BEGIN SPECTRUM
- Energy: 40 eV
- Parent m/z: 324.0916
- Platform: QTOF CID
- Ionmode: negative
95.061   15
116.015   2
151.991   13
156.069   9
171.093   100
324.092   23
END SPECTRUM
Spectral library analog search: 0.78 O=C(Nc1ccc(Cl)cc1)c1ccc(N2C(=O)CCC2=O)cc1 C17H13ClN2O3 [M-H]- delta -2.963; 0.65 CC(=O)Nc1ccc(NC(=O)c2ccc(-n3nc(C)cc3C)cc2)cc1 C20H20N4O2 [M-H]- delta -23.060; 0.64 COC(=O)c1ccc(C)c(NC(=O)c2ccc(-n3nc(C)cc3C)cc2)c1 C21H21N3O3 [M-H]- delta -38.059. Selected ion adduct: [M-H]-. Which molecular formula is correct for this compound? C18H16ClN3O. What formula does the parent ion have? C18H15ClN3O-. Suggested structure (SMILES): Cc1cc(C)n(-c2ccc(C(=O)Nc3cccc(Cl)c3)cc2)n1. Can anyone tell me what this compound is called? N-(3-chlorophenyl)-4-(3,5-dimethyl-1H-pyrazol-1-yl)benzamide.
